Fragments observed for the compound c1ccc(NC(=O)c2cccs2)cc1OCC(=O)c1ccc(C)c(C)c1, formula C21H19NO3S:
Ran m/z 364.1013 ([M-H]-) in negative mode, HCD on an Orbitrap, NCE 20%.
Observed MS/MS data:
# BIG PEAKS (above 30% of base peak)
82.9953 [C4H3S-],217.0186,292.0059,364.0990 [C21H18NO3S-]
# MID-SIZE PEAKS (5-30%)
92.0497 [C6H6N-],133.0648 [C9H9O-],134.0237 [C7H4NO2-],236.1063 [C16H14NO-],252.1011 [C16H14NO2-],280.0958 [C17H14NO3-]
# SMALL PEAKS (below 5%)
216.0108
